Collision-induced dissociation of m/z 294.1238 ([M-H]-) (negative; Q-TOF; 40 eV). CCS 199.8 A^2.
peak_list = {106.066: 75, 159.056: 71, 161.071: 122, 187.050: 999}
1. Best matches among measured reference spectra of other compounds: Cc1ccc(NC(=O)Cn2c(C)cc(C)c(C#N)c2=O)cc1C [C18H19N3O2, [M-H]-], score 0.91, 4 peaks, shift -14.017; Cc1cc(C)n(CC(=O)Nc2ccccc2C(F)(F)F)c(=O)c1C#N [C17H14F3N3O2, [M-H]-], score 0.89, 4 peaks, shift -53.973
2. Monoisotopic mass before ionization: 295.1321
3. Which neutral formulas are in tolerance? C12H18ClN7 (-0.5 ppm), C10H14FN9O (+1.8 ppm), C17H17N3O2 (-3.4 ppm), C9H18FN5O5 (+6.4 ppm), C12H20F3N3S (-6.5 ppm); 22 CHNOPSFCl formulas within 10 ppm
4. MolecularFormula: C17H17N3O2
5. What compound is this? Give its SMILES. CC(C(=O)Nc1ccc2c(c1)NC(=O)CC2)c1cccnc1
6. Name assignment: N-(2-oxo-1,2,3,4-tetrahydroquinolin-7-yl)-2-(pyridin-3-yl)propanamide
